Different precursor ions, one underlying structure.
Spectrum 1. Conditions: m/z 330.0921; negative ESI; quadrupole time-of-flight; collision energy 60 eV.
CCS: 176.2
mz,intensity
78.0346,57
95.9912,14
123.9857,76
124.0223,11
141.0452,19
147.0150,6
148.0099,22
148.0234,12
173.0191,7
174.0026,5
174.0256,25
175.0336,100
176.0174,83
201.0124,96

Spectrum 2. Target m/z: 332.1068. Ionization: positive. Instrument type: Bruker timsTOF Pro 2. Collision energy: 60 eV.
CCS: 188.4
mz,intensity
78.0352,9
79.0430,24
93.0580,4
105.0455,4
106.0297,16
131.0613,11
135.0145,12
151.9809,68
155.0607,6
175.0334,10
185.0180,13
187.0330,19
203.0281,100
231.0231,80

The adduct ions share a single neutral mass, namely 331.0994 from 330.0921 as [M-H]-, 331.0995 from 332.1068 as [M+H]+.
- Predicted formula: C16H17N3O3S
- Peak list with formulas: from the [M+H]+ precursor, 231.0231 C11H7N2O2S+; 203.0281 C10H7N2OS+; 187.0330 C10H7N2S+; 151.9809 C6H2NO2S+; 79.0430 C5H5N+
- 2D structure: c1csc(C(=O)NC2CCCOC2)c1NC(=O)c1ccncc1
